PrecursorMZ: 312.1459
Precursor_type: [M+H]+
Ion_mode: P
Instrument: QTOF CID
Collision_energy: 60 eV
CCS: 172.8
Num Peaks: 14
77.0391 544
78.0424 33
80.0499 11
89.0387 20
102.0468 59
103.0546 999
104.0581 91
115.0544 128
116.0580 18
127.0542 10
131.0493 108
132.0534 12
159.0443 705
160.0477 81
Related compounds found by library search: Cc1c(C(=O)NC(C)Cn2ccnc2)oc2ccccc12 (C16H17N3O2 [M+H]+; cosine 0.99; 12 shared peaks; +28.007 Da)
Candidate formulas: C16H17N5O2 (+1.3 ppm), C13H23F2NO3S (+6.3 ppm), C16H22FNO2S (+9.9 ppm); 28 CHNOPSFCl formulas within 10 ppm
Composition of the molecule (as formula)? C16H17N5O2
Composition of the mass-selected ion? C16H18N5O2+
Assigned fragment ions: 159.0443 C10H7O2+; 131.0493 C9H7O+; 115.0544 C9H7+; 103.0546 C8H7+; 77.0391 C6H5+
Signature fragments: 77.0391 = phenyl
Assigned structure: C1CCC(c2nnn[nH]2)CN1C(=O)c1oc2ccccc2c1C
